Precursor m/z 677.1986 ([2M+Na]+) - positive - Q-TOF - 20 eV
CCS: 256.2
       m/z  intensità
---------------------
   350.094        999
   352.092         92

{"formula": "C17H17N3O2S"}
